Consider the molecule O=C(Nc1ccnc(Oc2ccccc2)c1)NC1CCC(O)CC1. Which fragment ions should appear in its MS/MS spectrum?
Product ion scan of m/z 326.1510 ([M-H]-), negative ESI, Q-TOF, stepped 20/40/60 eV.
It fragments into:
- Dominant, >30%: 185.072,144.046
- Intermediate, 5-30%: 326.152,143.062,142.067,93.035
- Minor, <5%: 116.051,92.051
